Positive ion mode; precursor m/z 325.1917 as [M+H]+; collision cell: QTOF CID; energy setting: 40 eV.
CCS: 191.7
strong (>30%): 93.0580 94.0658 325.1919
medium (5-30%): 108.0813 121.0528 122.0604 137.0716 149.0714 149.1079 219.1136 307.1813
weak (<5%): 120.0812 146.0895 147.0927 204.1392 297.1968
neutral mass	324.1838
precursor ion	C20H25N2O2+
formula	C20H24N2O2
rdbe	10
smiles	N1(C(=O)c2ccnc(C)c2)CCC(O)(Cc2cccc(C)c2)CC1
